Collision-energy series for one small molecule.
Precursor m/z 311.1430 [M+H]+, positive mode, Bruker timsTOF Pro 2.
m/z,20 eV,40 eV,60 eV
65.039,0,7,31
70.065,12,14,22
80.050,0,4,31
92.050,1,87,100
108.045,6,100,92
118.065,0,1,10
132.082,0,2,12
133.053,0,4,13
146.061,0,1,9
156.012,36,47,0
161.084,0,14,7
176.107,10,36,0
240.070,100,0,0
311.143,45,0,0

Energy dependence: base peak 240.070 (C11H14NO3S+) at low CE -> 92.050 (C6H6N+) at high CE.
- What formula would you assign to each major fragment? 240.070 C11H14NO3S+; 176.107 C11H14NO+; 161.084 C10H11NO+; 156.012 C6H6NO2S+; 133.053 C8H7NO+; 132.082 C9H10N+; 92.050 C6H6N+; 80.050 C5H6N+
- Write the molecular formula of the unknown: C15H22N2O3S
- Structure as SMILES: CC(C)CC(=O)Nc1ccc(S(=O)(=O)N2CCCC2)cc1
